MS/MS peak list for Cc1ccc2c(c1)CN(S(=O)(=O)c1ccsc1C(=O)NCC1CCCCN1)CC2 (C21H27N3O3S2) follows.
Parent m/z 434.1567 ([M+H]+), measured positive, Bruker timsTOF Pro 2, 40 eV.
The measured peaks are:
LARGE: m/z 98.0976 [C6H12N+], 287.0524, 417.1324 [C21H25N2O3S2+]
MEDIUM: m/z 146.0978 [C10H12N+], 208.0805 [C11H14NOS+], 269.0417, 272.0415 [C11H14NO3S2+], 320.0420 [C15H14NO3S2+], 416.1464 [C21H26N3O2S2+], 434.1585 [C21H28N3O3S2+]
Collision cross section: 197.1
